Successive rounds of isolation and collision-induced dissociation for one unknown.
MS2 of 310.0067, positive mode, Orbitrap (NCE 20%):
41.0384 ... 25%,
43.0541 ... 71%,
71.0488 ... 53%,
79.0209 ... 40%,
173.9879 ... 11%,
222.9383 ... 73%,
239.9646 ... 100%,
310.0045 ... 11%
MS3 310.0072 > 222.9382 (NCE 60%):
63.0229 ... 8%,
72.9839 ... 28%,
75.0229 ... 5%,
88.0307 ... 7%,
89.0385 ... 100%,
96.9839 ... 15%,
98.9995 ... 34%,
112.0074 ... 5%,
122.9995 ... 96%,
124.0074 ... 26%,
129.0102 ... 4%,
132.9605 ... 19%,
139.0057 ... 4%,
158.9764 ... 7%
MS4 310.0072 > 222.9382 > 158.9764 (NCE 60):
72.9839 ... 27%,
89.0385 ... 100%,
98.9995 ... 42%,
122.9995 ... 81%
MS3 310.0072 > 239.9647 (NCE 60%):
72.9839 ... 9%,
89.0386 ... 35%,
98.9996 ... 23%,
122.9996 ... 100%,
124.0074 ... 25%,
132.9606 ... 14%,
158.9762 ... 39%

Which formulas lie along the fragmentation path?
C11H14Cl2NO3S+ -(C4H9NO)-> C7H5Cl2O2S+ -(O2S)-> C7H5Cl2+
C11H14Cl2NO3S+ -(C4H6O)-> C7H8Cl2NO2S+
So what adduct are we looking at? [M+H]+. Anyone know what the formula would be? C11H13Cl2NO3S. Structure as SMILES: Cc1ccc(Cl)c(S(=O)(=O)NC(=O)C(C)C)c1Cl.
